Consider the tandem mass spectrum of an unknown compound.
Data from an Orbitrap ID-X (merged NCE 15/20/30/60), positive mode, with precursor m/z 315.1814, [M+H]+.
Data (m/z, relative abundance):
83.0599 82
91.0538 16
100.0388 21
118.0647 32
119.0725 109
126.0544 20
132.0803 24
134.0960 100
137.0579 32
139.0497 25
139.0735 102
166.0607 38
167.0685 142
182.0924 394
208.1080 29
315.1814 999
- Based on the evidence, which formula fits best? C17H22N4O2
- Any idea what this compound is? 4,6-dimethoxy-2-[4-(3-methylphenyl)piperazin-1-yl]pyrimidine
- Give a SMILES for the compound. COc1cc(OC)nc(N2CCN(c3cccc(C)c3)CC2)n1
